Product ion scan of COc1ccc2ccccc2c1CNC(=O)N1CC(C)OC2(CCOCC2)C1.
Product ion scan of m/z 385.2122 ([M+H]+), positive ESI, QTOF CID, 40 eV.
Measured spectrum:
84.0453:41[C4H6NO+] 87.0449:30[C4H7O2+] 97.0654:20[C6H9O+] 115.0762:8[C6H11O2+] 141.0702:62[C11H9+] 165.1027:13[C9H13N2O+] 168.1026:7[C9H14NO2+] 170.0818:57[C8H12NO3+] 171.0809:100[C12H11O+] 183.1131:7[C9H15N2O2+] 198.1130:46[C10H16NO3+] 227.1398:10[C11H19N2O3+]
CCS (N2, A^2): 192.9
